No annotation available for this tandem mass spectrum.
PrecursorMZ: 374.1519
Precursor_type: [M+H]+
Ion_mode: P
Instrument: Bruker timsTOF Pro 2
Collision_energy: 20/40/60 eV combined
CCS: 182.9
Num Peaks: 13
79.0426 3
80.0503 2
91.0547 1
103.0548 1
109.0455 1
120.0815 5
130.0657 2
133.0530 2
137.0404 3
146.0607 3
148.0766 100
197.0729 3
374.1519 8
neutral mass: 373.1438
formula: C19H20FN3O4
groups: urea, benzene ring, pyridine, aryl fluoride
smiles: O=C(NCc1cc(F)cc2c1OCOC2)NC1CCOC1c1ccncc1
